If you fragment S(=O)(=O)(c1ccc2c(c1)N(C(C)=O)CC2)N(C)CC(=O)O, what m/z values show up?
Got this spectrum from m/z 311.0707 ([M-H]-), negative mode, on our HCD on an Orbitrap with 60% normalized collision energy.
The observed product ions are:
m/z 160.076 (I=100) (C10H10NO-) | 118.065 (I=17) (C8H8N-) | 63.962 (I=13) (O2S-) | 183.011 (I=11) | 64.970 (I=8) (HO2S-) | 41.003 (I=8) (C2HO-) | 224.037 (I=6) (C10H10NO3S-) | 211.053 (I=5) (C9H11N2O2S-) | 134.060 (I=3) (C8H8NO-) | 176.070 (I=3) | 116.050 (I=3) (C8H6N-) | 93.996 (I=2) (CH4NO2S-) | 181.019 (I=2).
